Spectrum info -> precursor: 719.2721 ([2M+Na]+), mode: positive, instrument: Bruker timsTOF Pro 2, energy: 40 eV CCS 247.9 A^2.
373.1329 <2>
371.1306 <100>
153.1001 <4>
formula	C14H19F3N4O3
fragments	153.1001 C6H14N2NaO+
groups	amide; urea; pyridine; trifluoromethyl
smiles	CCCNC(=O)C(C)NC(=O)Nc1ccc(OCC(F)(F)F)nc1
